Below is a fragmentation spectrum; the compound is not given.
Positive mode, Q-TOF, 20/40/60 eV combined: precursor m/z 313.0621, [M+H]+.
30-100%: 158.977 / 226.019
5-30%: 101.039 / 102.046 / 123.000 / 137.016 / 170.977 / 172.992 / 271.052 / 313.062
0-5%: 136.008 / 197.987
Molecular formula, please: C13H14Cl2N4O
Translate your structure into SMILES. CC(=O)NCc1cn(CCc2cc(Cl)ccc2Cl)nn1
